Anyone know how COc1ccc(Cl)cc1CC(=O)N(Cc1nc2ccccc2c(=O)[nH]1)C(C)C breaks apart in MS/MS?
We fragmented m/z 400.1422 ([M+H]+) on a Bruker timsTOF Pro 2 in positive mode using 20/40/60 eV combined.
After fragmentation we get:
strong (>30%): 147.0558 218.1294
medium (5-30%): 72.0805 125.0156 155.0264 176.0823 400.1428
weak (<5%): 91.0541 127.0310 159.0556
CCS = 188.8
